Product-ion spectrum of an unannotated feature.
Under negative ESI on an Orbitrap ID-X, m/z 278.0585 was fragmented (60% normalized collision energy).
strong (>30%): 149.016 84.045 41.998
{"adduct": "[M-H]-", "diagnostic_ions": "41.998 = cyanate", "formula": "C14H14ClNO3", "groups": "carboxylic acid; amide; benzene ring; aryl chloride", "smiles": "O=C(O)C1CC1C(=O)NC1CCc2c(Cl)cccc21", "name": "2-[(4-chloro-2,3-dihydro-1H-inden-1-yl)carbamoyl]cyclopropane-1-carboxylic acid"}
